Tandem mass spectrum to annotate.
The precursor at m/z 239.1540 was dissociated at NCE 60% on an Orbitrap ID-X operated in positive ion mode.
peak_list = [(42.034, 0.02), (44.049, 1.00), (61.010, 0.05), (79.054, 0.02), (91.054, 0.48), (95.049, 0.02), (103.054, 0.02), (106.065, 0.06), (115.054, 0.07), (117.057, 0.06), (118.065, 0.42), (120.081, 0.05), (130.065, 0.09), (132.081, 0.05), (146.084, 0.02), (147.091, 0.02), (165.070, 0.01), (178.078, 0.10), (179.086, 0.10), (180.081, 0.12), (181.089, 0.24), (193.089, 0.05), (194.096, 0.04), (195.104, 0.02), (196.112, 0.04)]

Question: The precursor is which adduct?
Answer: [M+H]+
Question: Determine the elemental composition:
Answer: C16H18N2
Question: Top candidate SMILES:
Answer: CN1Cc2c(N)cccc2C(c2ccccc2)C1
Question: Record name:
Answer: Nomifensine
